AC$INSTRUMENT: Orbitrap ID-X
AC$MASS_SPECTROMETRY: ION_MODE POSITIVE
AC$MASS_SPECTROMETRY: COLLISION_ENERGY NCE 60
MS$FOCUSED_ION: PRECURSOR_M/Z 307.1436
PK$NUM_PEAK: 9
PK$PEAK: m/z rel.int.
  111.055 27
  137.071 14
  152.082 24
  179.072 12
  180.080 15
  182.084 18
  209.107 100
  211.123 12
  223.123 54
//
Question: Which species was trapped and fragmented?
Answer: [M+H-H2O]+
Question: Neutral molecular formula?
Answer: C19H20N2O3
Question: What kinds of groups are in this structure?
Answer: carboxylic acid, amide, benzene ring, indole
Question: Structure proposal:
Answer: CCn1c2ccccc2c2cc(NC(=O)CCCC(=O)O)ccc21
Question: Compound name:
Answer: 5-[(9-ethyl-9H-carbazol-3-yl)amino]-5-oxopentanoic acid
